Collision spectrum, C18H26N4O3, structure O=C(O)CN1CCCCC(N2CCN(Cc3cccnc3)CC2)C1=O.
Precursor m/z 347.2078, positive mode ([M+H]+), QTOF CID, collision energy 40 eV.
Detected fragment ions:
142.087/999,254.151/176,94.065/142,98.097/140,84.069/84,97.076/76,151.123/71,96.081/62,183.173/61,135.093/51,227.163/51,347.209/40
Ion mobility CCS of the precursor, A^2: 172.9
